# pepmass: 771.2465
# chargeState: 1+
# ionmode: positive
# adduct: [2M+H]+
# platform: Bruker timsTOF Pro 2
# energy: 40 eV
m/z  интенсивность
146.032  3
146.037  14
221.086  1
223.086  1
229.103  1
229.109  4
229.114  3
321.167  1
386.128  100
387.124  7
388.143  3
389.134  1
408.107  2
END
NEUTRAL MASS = 385.1209
FORMULA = C18H19N5O3S
GROUPS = amide, sulfonamide, benzene ring, piperidine
SMILES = O=C(c1ccc2[nH]nnc2c1)N1CCC(NS(=O)(=O)c2ccccc2)CC1
NAME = N-[1-(1H-1,2,3-benzotriazole-5-carbonyl)piperidin-4-yl]benzenesulfonamide
